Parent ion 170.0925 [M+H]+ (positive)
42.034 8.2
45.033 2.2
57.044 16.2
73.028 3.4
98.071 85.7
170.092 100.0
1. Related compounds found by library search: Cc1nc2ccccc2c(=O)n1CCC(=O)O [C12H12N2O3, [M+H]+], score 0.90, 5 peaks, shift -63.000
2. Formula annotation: C7H11N3O2
3. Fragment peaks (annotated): 98.071 C4H8N3+, 73.028 C3H5O2+
4. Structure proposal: Cc1nc(C)n(CCC(=O)O)n1
5. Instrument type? Orbitrap ID-X
6. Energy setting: stepped or merged NCE 20/30/45/60
